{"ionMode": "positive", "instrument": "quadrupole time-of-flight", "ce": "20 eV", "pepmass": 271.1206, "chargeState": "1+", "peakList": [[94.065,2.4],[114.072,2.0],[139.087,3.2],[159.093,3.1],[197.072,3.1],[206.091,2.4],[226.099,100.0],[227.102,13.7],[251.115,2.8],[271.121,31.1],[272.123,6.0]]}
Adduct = [M+H]+
Neutral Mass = 270.1128
Formula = C11H15FN4O3
Groups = amide, tertiary amine, pyrrolidine
Smiles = NC(=O)CN1CC(F)CC1CNC(=O)c1ccon1
